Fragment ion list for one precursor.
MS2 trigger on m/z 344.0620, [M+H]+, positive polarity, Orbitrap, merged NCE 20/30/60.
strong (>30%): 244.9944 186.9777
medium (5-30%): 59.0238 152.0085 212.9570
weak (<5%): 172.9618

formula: C14H15ClFN3O2S
smiles: CCCCNC(=O)NNC(=O)c1sc2cc(F)ccc2c1Cl
